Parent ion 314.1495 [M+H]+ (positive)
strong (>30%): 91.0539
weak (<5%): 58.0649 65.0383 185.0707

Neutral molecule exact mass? 313.1426
Formula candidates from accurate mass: C13H23F3NO2P (+1.2 ppm), C17H19N3O3 (-1.3 ppm), C12H20ClN7O (+1.4 ppm), C12H28ClN3S2 (+2.9 ppm); 18 CHNOPSFCl formulas within 5 ppm
State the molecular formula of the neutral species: C17H19N3O3
Output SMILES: O=C(O)C1CCCN(C(=O)c2cnn(Cc3ccccc3)c2)C1
Which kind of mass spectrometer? Orbitrap ID-X
Energy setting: NCE 60%
